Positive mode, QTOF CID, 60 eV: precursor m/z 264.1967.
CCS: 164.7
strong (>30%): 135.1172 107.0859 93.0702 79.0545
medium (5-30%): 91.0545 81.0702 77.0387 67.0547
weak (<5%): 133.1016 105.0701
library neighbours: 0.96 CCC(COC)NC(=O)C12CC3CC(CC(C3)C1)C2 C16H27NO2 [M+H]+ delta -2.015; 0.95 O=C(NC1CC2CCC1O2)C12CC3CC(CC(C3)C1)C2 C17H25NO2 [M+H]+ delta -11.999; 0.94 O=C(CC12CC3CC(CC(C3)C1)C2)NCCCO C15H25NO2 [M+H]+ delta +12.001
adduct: [M+H]+
formula: C16H25NO2
fragments: 135.1172 C10H15+, 107.0859 C8H11+, 93.0702 C7H9+, 81.0702 C6H9+, 79.0545 C6H7+, 67.0547 C5H7+
smiles: O=C(NCC1CCCO1)C12CC3CC(CC(C3)C1)C2
